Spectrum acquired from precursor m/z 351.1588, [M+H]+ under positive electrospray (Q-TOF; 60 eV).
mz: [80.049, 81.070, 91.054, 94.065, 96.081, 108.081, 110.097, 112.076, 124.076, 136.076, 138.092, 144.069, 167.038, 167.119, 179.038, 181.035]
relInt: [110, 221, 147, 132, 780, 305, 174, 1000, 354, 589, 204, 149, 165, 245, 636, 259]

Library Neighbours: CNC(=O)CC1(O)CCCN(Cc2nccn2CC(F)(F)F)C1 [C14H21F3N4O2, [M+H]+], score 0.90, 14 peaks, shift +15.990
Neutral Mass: 350.1510
Candidate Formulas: C10H22F4N6OS (+0.9 ppm), C17H23ClN4O2 (+1.6 ppm), C17H25F3O2S (-3.5 ppm), C10H25F2N4O5P (-4.4 ppm); 71 CHNOPSFCl formulas within 10 ppm
Formula: C17H23ClN4O2
Precursor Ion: C17H24ClN4O2+
Fragments: 179.038 C9H8ClN2+; 112.076 C6H10NO+; 96.081 C6H10N+
Smiles: CNC(=O)CC1(O)CCCN(Cc2nc3ccc(Cl)cc3n2C)C1
